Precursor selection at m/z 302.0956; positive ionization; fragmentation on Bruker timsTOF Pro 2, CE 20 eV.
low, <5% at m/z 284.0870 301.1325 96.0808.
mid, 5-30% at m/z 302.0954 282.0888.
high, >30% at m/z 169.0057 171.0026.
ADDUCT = [M+H]+
NEUTRAL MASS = 301.0881
FORMULA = C14H17ClFNO3
FRAGMENTS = 282.0888 C14H17ClNO3+
SMILES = c1(Cl)cccc(OC)c1C(=O)N1CCCC(F)(CO)C1
